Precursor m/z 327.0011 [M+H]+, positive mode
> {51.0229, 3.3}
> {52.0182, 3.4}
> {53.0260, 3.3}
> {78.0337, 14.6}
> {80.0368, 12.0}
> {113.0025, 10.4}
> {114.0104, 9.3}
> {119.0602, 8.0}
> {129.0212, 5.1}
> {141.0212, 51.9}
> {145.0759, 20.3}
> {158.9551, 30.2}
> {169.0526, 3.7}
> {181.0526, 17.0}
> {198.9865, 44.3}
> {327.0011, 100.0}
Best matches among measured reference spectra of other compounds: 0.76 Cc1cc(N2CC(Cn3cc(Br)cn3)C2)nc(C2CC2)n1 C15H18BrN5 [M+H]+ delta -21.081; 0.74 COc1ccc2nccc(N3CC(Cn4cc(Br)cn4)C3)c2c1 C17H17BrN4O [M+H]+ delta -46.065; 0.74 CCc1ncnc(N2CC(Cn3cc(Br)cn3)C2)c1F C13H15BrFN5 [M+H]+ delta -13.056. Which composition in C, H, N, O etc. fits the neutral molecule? C12H12BrClN4. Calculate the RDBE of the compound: 8. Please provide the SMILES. C1C(Cn2cc(Br)cn2)CN1c1ccncc1Cl. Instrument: Orbitrap ID-X, MSn scans merged into one pseudo-MS2. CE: merged NCE 20/40/45/60.
